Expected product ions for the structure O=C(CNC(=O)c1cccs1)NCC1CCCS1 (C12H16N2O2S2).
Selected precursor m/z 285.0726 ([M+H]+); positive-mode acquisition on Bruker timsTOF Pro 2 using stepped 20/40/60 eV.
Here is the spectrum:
# High (30-100%)
101.042, 110.990
# Mid (5-30%)
118.069, 140.017, 168.012
# Low (0-5%)
67.055, 82.995
